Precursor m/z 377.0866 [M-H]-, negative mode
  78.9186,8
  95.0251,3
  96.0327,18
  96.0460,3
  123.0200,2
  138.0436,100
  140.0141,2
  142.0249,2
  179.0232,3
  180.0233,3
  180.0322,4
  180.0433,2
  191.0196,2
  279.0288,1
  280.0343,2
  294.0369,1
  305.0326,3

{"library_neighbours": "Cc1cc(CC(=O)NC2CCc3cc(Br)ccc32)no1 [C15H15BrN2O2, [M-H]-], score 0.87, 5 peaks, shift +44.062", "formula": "C18H23BrN2O2", "precursor_ion": "C18H22BrN2O2-", "rdbe": "8", "smiles": "Cc1cc(CC(=O)NC(C)(CC(C)C)c2cccc(Br)c2)no1", "instrument": "Bruker timsTOF Pro 2", "collision_energy": "40 eV", "ccs": "184.4"}
